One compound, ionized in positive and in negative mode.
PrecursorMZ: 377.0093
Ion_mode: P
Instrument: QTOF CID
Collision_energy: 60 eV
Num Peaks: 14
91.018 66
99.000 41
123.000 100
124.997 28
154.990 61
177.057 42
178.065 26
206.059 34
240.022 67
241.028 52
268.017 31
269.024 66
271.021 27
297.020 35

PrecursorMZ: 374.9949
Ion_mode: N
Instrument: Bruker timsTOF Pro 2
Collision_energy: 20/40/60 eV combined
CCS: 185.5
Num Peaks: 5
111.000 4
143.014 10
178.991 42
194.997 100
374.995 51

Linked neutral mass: 376.0020 from 377.0093 as [M+H]+; 376.0022 from 374.9949 as [M-H]-
Question: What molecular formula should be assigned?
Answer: C17H10Cl2N2O4
Question: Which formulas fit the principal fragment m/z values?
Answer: from the [M+H]+ precursor, 268.017 C15H7ClNO2+, 123.000 C7H4Cl+
Question: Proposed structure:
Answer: NC(=O)c1ccc(Cl)c(NC(=O)c2cc(=O)c3cc(Cl)ccc3o2)c1
